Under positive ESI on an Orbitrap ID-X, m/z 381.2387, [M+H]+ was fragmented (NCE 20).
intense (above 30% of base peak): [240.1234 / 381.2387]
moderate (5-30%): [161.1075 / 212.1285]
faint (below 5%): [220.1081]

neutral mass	380.2311
formula	C20H32N2O5
groups	amide, pyrrolidine
smiles	CC1(C)CN(C(=O)COCC(=O)N2CC(C)(C)C3COCC32)C2COCC21
